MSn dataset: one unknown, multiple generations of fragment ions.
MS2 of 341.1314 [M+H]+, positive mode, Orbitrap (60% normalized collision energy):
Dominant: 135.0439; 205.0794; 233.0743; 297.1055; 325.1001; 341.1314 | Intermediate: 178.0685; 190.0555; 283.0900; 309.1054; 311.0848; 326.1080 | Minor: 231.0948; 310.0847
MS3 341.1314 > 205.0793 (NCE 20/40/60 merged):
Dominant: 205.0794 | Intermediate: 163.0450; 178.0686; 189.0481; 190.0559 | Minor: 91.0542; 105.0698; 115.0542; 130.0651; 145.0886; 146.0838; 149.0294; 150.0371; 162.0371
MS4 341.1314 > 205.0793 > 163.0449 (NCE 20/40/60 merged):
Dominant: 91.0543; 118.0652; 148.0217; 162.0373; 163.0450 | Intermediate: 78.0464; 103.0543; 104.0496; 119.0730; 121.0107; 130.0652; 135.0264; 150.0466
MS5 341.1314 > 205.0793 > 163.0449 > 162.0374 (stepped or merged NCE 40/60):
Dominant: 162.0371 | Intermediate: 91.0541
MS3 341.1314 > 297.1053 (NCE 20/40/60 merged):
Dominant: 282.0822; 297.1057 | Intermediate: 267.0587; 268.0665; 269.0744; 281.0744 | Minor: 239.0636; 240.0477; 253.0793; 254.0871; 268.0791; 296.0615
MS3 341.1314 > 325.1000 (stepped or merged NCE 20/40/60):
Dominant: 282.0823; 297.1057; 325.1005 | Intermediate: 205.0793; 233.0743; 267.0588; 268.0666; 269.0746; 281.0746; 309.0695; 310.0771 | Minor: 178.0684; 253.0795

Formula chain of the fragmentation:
C19H21N2O2S+ -(C8H8O2)-> C11H13N2S+ -(C2H4N)-> C9H9NS+ -(H)-> C9H8NS+
C19H21N2O2S+ -(C2H4O)-> C17H17N2OS+
C19H21N2O2S+ -(CH4)-> C18H17N2O2S+
- Anyone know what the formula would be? C19H20N2O2S
- Which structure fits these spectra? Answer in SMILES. CCc1c(C)nc2sc(C(=O)c3ccc(OC)cc3)c(N)c2c1C
